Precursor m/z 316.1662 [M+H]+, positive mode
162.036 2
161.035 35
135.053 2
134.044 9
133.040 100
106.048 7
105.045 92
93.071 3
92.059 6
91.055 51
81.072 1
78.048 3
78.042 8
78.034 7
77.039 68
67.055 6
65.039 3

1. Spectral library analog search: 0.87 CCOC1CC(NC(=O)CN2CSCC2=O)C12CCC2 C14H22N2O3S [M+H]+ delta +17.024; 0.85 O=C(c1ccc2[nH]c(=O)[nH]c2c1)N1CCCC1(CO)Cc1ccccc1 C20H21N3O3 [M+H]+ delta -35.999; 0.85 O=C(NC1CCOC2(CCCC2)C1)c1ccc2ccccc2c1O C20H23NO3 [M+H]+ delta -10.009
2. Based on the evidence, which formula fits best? C17H21N3O3
3. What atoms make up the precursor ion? C17H22N3O3+
4. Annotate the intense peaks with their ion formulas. 161.035 C8H5N2O2+, 133.040 C7H5N2O+, 105.045 C6H5N2+, 93.071 C7H9+, 91.055 C7H7+, 77.039 C6H5+, 67.055 C5H7+
5. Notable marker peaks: 77.039 = phenyl
6. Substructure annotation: amide; benzene ring; imidazole
7. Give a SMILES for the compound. CCOC1CC(NC(=O)c2ccc3[nH]c(=O)[nH]c3c2)C12CCC2
8. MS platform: Bruker timsTOF Pro 2
9. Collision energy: 60 eV
10. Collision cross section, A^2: 184.5
